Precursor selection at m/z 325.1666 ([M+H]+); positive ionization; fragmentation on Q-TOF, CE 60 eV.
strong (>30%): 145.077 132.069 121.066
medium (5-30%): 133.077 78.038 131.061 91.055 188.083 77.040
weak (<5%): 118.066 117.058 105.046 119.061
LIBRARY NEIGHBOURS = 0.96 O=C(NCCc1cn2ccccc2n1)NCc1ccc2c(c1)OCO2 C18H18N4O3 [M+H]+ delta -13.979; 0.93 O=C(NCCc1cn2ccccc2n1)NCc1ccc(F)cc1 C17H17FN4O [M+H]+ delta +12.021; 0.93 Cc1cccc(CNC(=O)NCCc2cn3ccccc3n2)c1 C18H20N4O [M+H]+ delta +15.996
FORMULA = C18H20N4O2
PRECURSOR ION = C18H21N4O2+
FRAGMENTS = 188.083 C10H10N3O+; 145.077 C9H9N2+; 133.077 C8H9N2+; 132.069 C8H8N2+; 131.061 C8H7N2+; 121.066 C8H9O+; 91.055 C7H7+; 77.040 C6H5+
DIAGNOSTIC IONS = 121.066 = methoxybenzyl, 91.055 = benzyl/tropylium, 77.040 = phenyl
NAME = 3-(2-{imidazo[1,2-a]pyridin-2-yl}ethyl)-1-[(4-methoxyphenyl)methyl]urea
SMILES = C(NC(=O)NCCc1cn2ccccc2n1)c1ccc(OC)cc1
